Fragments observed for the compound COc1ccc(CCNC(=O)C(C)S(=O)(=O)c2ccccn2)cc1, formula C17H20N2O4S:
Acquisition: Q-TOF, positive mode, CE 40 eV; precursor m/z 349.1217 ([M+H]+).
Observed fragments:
peaks = [(77.0391,3,"C6H5+"),(78.0342,69,"C5H4N+"),(79.0547,4,"C6H7+"),(98.0063,3,"C4H4NS+"),(103.0554,6,"C8H7+"),(105.0706,19,"C8H9+"),(106.0660,10,"C7H8N+"),(120.0574,5,"C8H8O+"),(126.0017,34,"C5H4NOS+"),(134.0609,6,"C8H8NO+"),(134.0734,6,"C9H10O+"),(135.0813,59,"C9H11O+"),(170.0277,15,"C7H8NO2S+"),(198.0225,100,"C8H8NO3S+"),(200.0188,6)]
